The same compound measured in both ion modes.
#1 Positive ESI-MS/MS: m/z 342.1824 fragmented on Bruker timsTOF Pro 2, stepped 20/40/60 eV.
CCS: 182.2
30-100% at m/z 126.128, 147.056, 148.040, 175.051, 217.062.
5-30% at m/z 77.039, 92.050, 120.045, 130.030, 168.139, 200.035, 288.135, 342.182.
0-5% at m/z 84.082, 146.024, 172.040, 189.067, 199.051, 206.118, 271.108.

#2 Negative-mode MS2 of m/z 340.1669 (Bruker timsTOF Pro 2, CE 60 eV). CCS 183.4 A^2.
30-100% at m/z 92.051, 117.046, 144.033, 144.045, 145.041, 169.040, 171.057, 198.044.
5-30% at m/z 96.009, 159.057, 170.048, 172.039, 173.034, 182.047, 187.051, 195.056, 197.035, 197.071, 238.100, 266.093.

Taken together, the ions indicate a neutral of 341.1751 from 342.1824 as [M+H]+; 341.1742 from 340.1669 as [M-H]-.
formula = C19H23N3O3
fragments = from the [M+H]+ precursor, 217.062 C11H9N2O3+; 175.051 C9H7N2O2+; 148.040 C8H6NO2+; 147.056 C8H7N2O+; 126.128 C8H16N+
smiles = C1(CC(=O)N(C2CCC2)C2CCC2)NC(=O)c2ccccc2NC1=O
